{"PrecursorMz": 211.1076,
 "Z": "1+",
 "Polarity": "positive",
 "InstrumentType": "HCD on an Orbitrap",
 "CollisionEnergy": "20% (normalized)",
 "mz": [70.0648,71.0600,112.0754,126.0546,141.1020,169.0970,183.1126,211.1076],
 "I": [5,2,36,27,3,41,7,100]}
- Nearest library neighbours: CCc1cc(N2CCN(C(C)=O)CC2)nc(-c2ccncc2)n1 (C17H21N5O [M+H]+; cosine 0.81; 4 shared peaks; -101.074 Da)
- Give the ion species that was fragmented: [M+H-H2O]+
- Formula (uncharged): C10H16N2O4
- Assign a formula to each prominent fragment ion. 169.0970 C8H13N2O2+; 126.0546 C6H8NO2+; 112.0754 C6H10NO+
- Sum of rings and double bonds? 4
- Proposed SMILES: CC(=O)N1CCN(C(=O)CCC(=O)O)CC1
- Title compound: 4-(4-acetylpiperazin-1-yl)-4-oxobutanoic acid
